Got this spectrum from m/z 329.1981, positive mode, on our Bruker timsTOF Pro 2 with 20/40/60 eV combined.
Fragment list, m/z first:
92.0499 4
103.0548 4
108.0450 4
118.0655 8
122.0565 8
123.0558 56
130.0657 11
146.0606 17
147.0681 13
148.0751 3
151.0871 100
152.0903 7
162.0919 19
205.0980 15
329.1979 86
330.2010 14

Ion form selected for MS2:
[M+H]+
Candidate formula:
C18H24N4O2
In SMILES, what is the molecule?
CCn1nc(C)c(C(=O)N2CCC(c3cccnc3OC)C2)c1C
